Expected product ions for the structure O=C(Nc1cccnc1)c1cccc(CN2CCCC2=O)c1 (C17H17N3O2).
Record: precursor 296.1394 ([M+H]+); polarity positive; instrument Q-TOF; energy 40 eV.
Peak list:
90.046 : 15% <C7H6+>, 91.054 : 10% <C7H7+>, 118.042 : 38%, 119.050 : 100% <C8H7O+>, 129.070 : 8% <C10H9+>, 141.071 : 10%, 155.049 : 5% <C11H7O+>, 156.081 : 11% <C11H10N+>, 166.067 : 8% <C12H8N+>, 174.094 : 7% <C11H12NO+>, 182.060 : 7% <C12H8NO+>, 184.077 : 33% <C12H10NO+>, 193.077 : 21% <C13H9N2+>, 202.087 : 24% <C12H12NO2+>, 210.078 : 24% <C13H10N2O+>, 211.084 : 28%
